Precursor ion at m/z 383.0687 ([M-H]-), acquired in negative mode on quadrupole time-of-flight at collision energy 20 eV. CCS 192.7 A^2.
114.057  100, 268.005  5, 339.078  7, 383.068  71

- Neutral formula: C17H15F3N2O3S
- Assign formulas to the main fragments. 339.078 C16H14F3N2OS-, 268.005 C12H5F3NOS-, 114.057 C5H8NO2-
- Report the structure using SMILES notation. O=C(O)C1CCCN1C(=O)Cc1csc(-c2cccc(C(F)(F)F)c2)n1
